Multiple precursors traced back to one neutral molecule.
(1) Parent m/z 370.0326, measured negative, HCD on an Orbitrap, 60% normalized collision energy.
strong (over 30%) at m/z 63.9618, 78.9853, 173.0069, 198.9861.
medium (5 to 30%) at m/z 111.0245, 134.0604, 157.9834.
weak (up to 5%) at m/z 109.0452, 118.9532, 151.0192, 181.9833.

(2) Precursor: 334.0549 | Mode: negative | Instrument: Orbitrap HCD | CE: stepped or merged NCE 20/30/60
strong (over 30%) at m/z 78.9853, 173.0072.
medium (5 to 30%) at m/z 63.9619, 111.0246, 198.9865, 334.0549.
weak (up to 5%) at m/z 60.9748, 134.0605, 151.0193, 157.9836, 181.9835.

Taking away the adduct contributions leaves 335.0632 from 370.0326 as [M+Cl]-, 335.0622 from 334.0549 as [M-H]-.
Neutral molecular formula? C16H14FNO4S
Note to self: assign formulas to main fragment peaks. from the [M-H]- precursor, 198.9865 C8H4FO3S-; 134.0605 C8H8NO-; 78.9853 CH3O2S-; 63.9619 O2S-
Report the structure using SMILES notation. CC(=O)c1cccc(NC(=O)CS(=O)(=O)c2ccc(F)cc2)c1
